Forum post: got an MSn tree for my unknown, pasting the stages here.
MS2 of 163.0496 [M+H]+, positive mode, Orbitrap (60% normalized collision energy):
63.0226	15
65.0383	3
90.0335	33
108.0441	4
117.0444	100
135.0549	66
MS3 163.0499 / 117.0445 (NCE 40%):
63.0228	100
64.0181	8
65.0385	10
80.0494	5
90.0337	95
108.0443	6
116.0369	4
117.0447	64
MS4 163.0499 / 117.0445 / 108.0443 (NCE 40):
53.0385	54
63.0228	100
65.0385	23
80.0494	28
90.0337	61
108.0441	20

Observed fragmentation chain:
C8H7N2O2+, minus CH2O2 gives C7H5N2+
Formula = C8H6N2O2
Smiles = O=C(O)c1ccc2cc[nH]c2n1
